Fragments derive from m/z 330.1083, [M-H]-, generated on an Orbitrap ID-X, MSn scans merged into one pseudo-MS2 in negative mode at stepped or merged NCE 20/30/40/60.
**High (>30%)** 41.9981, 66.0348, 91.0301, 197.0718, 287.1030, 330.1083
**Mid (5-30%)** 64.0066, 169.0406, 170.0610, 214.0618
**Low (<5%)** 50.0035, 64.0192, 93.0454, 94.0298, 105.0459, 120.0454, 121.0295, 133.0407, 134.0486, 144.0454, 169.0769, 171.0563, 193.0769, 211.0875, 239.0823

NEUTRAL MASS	331.1168
PRECURSOR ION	C16H16N3O5-
FRAGMENTS	287.1030 C15H15N2O4-; 214.0618 C11H8N3O2-; 134.0486 C7H6N2O-; 133.0407 C7H5N2O-; 91.0301 C5H3N2-; 64.0066 C3N2-; 41.9981 CNO-
NEUTRAL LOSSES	CHNO (isocyanic acid) to 287.1030
DIAGNOSTIC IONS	41.9981 = cyanate
FORMULA	C16H17N3O5
RDBE	10
CLASS	Pyrimidine 2-deoxyribonucleosides
GROUPS	amide, alcohol, benzene ring, pyrimidine
SMILES	C1(CO)OC(n2ccc(NC(=O)c3ccccc3)nc2=O)CC1O
NAME	N4-Benzoyl-2'-deoxycytidine
